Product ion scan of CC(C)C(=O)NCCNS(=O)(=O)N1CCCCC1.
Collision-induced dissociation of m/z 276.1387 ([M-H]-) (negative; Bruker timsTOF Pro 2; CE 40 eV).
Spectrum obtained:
* 63.963/32
* 64.971/98
* 77.966/84
* 78.974/286
* 79.958/262
* 80.966/109
* 86.062/26
* 91.981/49
* 94.992/27
* 163.055/1000
* 206.097/43
